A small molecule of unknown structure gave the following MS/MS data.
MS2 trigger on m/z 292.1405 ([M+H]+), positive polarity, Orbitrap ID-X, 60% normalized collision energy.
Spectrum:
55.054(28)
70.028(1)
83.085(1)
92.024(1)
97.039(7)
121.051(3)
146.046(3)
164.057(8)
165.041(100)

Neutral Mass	291.1331
Precursor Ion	C13H18N5O3+
Fragments	164.057 C6H6N5O+; 146.046 C6H4N5+; 55.054 C4H7+
Formula	C13H17N5O3
Rdbe	8
Groups	carboxylic acid, amide, pyrimidine
Smiles	CCC(CC)(CNC(=O)c1nc2ncccn2n1)C(=O)O
